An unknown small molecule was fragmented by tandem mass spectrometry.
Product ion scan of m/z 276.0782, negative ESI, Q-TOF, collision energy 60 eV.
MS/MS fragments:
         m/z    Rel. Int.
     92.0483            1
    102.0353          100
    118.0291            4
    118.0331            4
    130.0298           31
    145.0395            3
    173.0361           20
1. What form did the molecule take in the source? [M-H]-
2. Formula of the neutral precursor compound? C16H11N3O2
3. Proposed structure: N#Cc1ccc(C(=O)Nc2ccc3c(c2)CC(=O)N3)cc1
4. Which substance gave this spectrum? 4-cyano-N-(2-oxo-2,3-dihydro-1H-indol-5-yl)benzamide
